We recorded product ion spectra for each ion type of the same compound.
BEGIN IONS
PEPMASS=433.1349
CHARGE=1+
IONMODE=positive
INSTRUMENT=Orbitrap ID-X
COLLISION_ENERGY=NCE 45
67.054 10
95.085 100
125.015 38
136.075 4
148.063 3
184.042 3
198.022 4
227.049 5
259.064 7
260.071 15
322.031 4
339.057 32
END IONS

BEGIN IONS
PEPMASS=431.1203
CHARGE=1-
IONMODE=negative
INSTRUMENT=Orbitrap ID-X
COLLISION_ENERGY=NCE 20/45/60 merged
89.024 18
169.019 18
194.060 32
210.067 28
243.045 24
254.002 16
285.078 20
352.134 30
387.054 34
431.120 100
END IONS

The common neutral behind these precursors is 432.1276 from 433.1349 as [M+H]+, 432.1276 from 431.1203 as [M-H]-.
- Write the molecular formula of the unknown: C22H25ClN2O3S
- Peak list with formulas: from the [M+H]+ precursor, 339.057 C15H16ClN2O3S+, 259.064 C14H12ClN2O+, 125.015 C7H6Cl+, 95.085 C7H11+, 67.054 C5H7+
- Connectivity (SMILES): CS(=O)(=O)N(Cc1ccccc1Cl)c1ccc(C(=O)NC2CC3CCC2C3)cc1
- Chemical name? N-bicyclo[2.2.1]hept-2-yl-4-[(2-chlorobenzyl)(methylsulfonyl)amino]benzamide
